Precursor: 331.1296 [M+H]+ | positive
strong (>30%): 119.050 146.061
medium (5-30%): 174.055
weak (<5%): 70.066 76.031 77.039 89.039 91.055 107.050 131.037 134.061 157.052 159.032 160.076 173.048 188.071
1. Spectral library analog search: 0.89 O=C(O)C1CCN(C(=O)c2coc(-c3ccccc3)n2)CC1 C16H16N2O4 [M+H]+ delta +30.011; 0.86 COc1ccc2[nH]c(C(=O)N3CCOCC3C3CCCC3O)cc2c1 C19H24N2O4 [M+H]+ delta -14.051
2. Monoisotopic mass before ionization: 330.1216
3. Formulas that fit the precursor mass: C14H19FN2O6 (-1.2 ppm), C17H18N2O5 (+2.3 ppm), C14H22ClF3O3 (+4.1 ppm), C16H19N4O2P (-6.8 ppm); 63 CHNOPSFCl formulas within 10 ppm
4. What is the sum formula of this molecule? C17H18N2O5
5. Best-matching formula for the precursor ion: C17H19N2O5+
6. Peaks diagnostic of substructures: 77.039 = phenyl
7. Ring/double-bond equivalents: 10
8. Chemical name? 1-[2-(4-methoxyphenyl)-5-methyl-1,3-oxazole-4-carbonyl]pyrrolidine-2-carboxylic acid
9. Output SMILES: c1(OC)ccc(-c2nc(C(=O)N3CCCC3C(=O)O)c(C)o2)cc1
10. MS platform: Bruker timsTOF Pro 2
11. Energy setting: 60 eV
12. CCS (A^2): 176.8
